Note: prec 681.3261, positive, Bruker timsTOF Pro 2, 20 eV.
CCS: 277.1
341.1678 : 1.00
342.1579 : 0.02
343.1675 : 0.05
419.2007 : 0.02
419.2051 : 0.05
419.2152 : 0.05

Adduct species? [2M+H]+. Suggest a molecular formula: C17H22F2N2O3. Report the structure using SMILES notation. O=C(COc1cc(F)ccc1F)NCCNC(=O)C1CCCCC1.
